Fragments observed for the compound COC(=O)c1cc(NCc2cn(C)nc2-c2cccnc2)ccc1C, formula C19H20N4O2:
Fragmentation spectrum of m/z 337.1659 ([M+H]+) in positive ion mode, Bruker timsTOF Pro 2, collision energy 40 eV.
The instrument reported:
ABUNDANT, > 30 % | 172.0878 [C10H10N3+]	250.1344
LESS ABUNDANT, 5–30 % | 131.0608	143.0607 [C9H7N2+]	145.0766	233.1080	234.1056	235.1107	262.1226	277.1447 [C17H17N4+]	305.1403 [C18H17N4O+]
LOW ABUNDANCE, ≤ 5 % | 105.0451
Ion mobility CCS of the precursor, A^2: 176.2
